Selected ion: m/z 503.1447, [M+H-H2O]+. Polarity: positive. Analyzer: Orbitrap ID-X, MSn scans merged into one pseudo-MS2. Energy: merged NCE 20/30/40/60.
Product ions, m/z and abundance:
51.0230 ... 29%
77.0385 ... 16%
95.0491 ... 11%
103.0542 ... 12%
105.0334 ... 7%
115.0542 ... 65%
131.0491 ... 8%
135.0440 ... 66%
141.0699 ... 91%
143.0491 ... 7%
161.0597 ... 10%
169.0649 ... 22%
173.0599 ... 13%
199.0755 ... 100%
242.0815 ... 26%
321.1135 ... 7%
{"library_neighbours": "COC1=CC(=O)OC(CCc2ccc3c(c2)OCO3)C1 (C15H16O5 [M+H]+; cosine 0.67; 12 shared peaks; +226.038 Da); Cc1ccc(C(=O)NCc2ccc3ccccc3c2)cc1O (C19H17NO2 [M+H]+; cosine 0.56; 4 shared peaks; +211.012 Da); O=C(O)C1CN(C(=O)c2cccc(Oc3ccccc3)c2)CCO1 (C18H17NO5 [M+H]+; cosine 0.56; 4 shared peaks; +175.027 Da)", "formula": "C27H24N2O9", "diagnostic_ions": "77.0385 = phenyl", "smiles": "O=C(Oc1ccc([N+](=O)[O-])cc1)N1CCC(C(O)(c2ccc3c(c2)OCO3)c2ccc3c(c2)OCO3)CC1"}
